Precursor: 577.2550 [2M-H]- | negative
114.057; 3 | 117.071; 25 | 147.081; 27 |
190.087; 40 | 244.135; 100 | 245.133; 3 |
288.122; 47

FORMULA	C16H19NO4
FRAGMENTS	288.122 C16H18NO4-, 244.135 C15H18NO2-, 190.087 C11H12NO2-, 147.081 C10H11O-, 117.071 C9H9-
SMILES	COc1cccc(C2CC2C(=O)N2CCC(C(=O)O)C2)c1
INSTRUMENT	Bruker timsTOF Pro 2
COLLISION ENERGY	60 eV
CCS	234.2
